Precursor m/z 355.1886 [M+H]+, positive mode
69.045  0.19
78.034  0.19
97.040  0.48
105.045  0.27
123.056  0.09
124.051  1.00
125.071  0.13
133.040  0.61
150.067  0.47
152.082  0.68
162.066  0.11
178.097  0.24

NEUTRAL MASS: 354.1804
FORMULA: C18H22N6O2
PRECURSOR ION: C18H23N6O2+
GROUPS: amide; nitrile; piperidine
SMILES: CCn1ccnc(N2CCC(NC(=O)c3cc(C#N)cn3C)CC2)c1=O
INSTRUMENT: Bruker timsTOF Pro 2
COLLISION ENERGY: 60 eV
CCS: 188.4
